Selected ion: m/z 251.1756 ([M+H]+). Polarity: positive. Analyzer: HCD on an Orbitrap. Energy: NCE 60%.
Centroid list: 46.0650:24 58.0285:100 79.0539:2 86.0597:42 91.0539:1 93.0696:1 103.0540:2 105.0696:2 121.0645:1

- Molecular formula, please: C14H22N2O2
- Molecular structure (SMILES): CCN(C)C(=O)Oc1cccc(C(C)N(C)C)c1
- Annotated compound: rivastigmine
